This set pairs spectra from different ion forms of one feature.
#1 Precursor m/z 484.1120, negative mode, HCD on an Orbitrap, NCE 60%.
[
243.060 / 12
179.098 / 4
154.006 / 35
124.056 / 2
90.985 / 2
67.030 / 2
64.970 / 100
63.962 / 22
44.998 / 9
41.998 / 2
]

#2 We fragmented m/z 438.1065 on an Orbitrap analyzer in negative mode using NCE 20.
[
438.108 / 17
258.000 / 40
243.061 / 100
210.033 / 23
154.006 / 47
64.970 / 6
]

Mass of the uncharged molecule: 439.1138 from 484.1120 as [M+HCOO]-, 439.1138 from 438.1065 as [M-H]-.
Question: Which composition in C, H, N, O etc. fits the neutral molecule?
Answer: C20H23ClFN3O3S
Question: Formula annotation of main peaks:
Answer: from the [M+HCOO]- precursor, 64.970 HO2S-, 63.962 O2S-
Question: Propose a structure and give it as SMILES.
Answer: O=C(NCCCS(=O)(=O)N1CCN(c2ccc(F)cc2)CC1)c1ccc(Cl)cc1
